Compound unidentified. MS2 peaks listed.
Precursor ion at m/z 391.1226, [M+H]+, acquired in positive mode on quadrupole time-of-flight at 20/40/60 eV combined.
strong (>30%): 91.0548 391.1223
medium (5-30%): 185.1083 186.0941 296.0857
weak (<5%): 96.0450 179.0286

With [M+H]+ as the ion type, we get M = 391.1226 - 1.0073 = 390.1153.
formula_candidates=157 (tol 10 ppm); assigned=C21H18N4O2S; error=+0.7 ppm; rdbe=15
Interpreting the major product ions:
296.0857 C16H14N3OS+, loss of C5H5NO
185.1083 C12H13N2+, loss of C9H6N2O2S
91.0548 C7H7+, loss of C14H12N4O2S; benzyl/tropylium
Fragments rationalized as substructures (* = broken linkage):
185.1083 *N(Cc1ccccc1)c1ccncc1
91.0548 *Cc1ccccc1
Answer: C21H18N4O2S, O=C(CCc1nc(-c2ccsc2)no1)N(Cc1ccccc1)c1ccncc1
